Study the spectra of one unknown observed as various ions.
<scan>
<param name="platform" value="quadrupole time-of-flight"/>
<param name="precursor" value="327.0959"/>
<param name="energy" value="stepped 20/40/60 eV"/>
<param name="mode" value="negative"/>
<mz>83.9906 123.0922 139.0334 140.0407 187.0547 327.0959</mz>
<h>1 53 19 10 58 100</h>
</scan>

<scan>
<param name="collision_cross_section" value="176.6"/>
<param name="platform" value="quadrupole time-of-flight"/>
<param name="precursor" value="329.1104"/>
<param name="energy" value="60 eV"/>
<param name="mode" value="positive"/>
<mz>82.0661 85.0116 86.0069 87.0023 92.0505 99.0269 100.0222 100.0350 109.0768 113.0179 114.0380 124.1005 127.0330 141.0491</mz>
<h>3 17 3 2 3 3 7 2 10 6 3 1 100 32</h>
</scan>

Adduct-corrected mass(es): 328.1032 from 327.0959 as [M-H]-; 328.1031 from 329.1104 as [M+H]+.
Question: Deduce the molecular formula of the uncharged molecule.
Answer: C13H20N4O2S2
Question: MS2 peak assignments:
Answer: from the [M-H]- precursor, 187.0547 C7H11N2O2S-; 140.0407 C6H8N2S-; 139.0334 C6H7N2S-; 123.0922 C7H11N2-
Question: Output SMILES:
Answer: CCc1nc(NS(=O)(=O)c2cn(CC(C)C)cn2)sc1C
